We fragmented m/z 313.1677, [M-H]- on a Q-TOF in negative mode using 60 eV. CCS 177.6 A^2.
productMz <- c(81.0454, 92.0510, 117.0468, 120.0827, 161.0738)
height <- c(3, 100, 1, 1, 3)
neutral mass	314.1743
candidate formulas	C17H22N4O2 (+2.2 ppm), C13H27FO7 (+2.8 ppm), C16H27ClN2O2 (-3.6 ppm), C12H28FN2O4P (-6.7 ppm); 27 CHNOPSFCl formulas within 10 ppm
formula	C17H22N4O2
smiles	Cc1cnn(C2C(O)CC2NC(=O)c2cc[nH]c2C2CCC2)c1
name	rac-2-cyclobutyl-N-[(1R,2S,3S)-3-hydroxy-2-(4-methyl-1H-pyrazol-1-yl)cyclobutyl]-1H-pyrrole-3-carboxamide
